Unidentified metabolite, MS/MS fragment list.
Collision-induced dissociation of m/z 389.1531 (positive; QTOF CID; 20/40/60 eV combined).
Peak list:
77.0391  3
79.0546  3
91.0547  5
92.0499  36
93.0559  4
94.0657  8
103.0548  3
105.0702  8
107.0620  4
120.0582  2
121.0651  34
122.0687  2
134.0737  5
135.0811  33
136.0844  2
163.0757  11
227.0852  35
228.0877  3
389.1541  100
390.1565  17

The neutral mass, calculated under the [M+H]+ assumption, is 389.1531 - 1.0073 = 388.1458 Da.
Mass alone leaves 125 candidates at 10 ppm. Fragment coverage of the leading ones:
C18H18F2N6O2 -0.3 ppm, 92%
C20H24N2O4S +0.4 ppm, 92%
C12H20N8O7 +0.8 ppm, 91%
C13H24N8O2S2 -1.4 ppm, 92%
C17H25FN2O5S -2.6 ppm, 92%
Both C20H24N2O4S and C18H18F2N6O2 account for the product ions equally. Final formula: C20H24N2O4S (+0.4 ppm, RDBE 10).
MS2 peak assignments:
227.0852 C10H15N2O2S+, loss of C10H10O2
163.0757 C10H11O2+, loss of C10H14N2O2S
135.0811 C9H11O+, loss of C11H14N2O3S
121.0651 C8H9O+, loss of C12H16N2O3S
92.0499 C6H6N+, loss of C14H19NO4S
Top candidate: N-(1,1-dioxo-1lambda6-thiolan-3-yl)-3-(3-methoxyphenyl)-N-[(pyridin-3-yl)methyl]propanamide, C20H24N2O4S, SMILES COc1cccc(CCC(=O)N(Cc2cccnc2)C2CCS(=O)(=O)C2)c1
